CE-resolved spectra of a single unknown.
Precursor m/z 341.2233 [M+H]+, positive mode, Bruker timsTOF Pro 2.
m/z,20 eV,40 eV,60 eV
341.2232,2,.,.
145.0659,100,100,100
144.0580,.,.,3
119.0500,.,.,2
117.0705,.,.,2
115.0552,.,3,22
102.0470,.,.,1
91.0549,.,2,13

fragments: 145.0659 C10H9O+, 115.0552 C9H7+, 91.0549 C7H7+
formula: C21H28N2O2
smiles: CCC1CN(C(=O)C2CC2)CCC1NCc1cc2cc(C)ccc2o1
